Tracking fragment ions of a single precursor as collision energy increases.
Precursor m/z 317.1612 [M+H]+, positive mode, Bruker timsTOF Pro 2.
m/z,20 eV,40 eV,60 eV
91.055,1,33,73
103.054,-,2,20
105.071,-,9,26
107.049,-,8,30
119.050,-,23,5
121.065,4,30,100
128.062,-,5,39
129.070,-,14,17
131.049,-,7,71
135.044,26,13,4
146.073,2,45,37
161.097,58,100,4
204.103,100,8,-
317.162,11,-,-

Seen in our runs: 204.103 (C12H14NO2+) tops the low-energy scan, 121.065 (C8H9O+) tops the high-energy scan.
Question: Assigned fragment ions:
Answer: 204.103 C12H14NO2+; 161.097 C11H13O+; 131.049 C9H7O+; 129.070 C10H9+; 128.062 C10H8+; 121.065 C8H9O+; 119.050 C8H7O+; 107.049 C7H7O+
Question: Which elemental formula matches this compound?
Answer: C16H20N4O3
Question: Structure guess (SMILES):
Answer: COc1ccc(C2CCN(C(=O)NCc3nonc3C)C2)cc1
